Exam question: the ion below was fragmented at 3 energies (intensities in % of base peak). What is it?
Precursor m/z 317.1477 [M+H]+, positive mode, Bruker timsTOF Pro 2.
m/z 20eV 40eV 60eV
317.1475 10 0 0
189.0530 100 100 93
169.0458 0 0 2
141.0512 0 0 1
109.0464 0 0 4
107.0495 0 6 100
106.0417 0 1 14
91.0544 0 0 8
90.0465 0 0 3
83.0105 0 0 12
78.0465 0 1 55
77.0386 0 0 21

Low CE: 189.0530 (C9H8F3O+) most intense. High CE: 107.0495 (C7H7O+) most intense.
1. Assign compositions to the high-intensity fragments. 189.0530 C9H8F3O+, 107.0495 C7H7O+, 106.0417 C7H6O+, 83.0105 C2H2F3+, 78.0465 C6H6+, 77.0386 C6H5+
2. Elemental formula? C15H19F3N2O2
3. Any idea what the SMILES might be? O=C1NCCCCC1NCc1ccc(OCC(F)(F)F)cc1
4. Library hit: 3-({[4-(2,2,2-trifluoroethoxy)phenyl]methyl}amino)azepan-2-one
